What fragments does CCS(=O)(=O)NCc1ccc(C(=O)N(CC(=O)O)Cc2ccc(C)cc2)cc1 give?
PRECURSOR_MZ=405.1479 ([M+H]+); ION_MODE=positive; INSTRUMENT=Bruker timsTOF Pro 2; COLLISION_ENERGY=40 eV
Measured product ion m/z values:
77.0388(5)
79.0544(5)
103.0548(4)
105.0702(100)
132.0451(15)
226.0537(7)
405.1511(3)
Ion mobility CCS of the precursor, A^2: 200.8
